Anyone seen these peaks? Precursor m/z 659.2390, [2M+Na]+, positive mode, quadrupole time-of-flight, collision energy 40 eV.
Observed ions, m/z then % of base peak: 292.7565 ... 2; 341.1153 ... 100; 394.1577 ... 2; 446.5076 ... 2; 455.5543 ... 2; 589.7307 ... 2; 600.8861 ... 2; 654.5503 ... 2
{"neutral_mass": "318.1247", "formula": "C16H19ClN4O"}
